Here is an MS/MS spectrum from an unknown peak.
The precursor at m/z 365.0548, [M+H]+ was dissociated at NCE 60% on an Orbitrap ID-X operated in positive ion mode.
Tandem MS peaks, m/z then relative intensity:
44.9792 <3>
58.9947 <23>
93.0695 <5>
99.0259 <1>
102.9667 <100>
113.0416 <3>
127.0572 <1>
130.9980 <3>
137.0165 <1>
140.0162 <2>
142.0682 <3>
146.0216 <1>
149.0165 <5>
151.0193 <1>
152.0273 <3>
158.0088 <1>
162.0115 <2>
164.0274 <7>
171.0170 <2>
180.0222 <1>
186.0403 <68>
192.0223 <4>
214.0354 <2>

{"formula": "C15H16N4OS3", "smiles": "CC(C)(C)c1csc(SCC(=O)Nc2cccc3nsnc23)n1"}
